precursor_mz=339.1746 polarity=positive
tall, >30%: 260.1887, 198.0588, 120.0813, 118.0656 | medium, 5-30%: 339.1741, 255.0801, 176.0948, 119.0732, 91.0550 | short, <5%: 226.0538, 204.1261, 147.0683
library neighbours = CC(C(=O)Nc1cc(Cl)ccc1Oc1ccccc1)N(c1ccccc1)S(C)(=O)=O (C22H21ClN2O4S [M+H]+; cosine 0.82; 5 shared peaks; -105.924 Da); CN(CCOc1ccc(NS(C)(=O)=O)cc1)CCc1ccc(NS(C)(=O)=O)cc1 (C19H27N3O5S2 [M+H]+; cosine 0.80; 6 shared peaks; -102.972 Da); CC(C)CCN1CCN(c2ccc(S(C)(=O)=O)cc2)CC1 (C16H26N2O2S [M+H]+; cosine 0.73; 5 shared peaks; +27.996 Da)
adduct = [M+H]+
formula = C17H26N2O3S
precursor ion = C17H27N2O3S+
smiles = Cc1ccccc1N(CC(=O)N1CC(C)(C)C1(C)C)S(C)(=O)=O
name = N-(2-methylphenyl)-N-[2-oxo-2-(2,2,3,3-tetramethylazetidin-1-yl)ethyl]methanesulfonamide
instrument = Bruker timsTOF Pro 2
collision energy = stepped 20/40/60 eV
ccs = 174.2
